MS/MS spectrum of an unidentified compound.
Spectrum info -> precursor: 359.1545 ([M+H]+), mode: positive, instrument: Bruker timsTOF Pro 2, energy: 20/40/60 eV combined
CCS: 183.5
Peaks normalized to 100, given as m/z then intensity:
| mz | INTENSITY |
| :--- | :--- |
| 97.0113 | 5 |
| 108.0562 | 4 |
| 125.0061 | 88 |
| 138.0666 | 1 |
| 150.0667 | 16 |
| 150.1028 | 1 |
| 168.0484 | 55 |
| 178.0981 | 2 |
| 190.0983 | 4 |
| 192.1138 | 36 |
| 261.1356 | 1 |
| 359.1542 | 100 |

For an [M+H]+ ion, the uncharged species has mass 359.1545 - 1.0073 = 358.1472 Da.
formula_candidates=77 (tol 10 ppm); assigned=C18H22N4O2S; error=+2.4 ppm; rdbe=10
Assigned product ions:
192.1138 C10H14N3O+, loss of C8H9NOS
190.0983 C10H12N3O+, loss of C8H11NOS
168.0484 C8H10NOS+, loss of C10H13N3O
150.0667 C7H8N3O+, loss of C11H15NOS
125.0061 C6H5OS+, loss of C12H18N4O
108.0562 C5H6N3+, loss of C13H17NO2S
97.0113 C5H5S+, loss of C13H18N4O2
Record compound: 4-(3-methylthiophene-2-carbonyl)-2-[2-(pyrrolidin-1-yl)pyrimidin-4-yl]morpholine [C18H22N4O2S] Cc1ccsc1C(=O)N1CCOC(c2ccnc(N3CCCC3)n2)C1
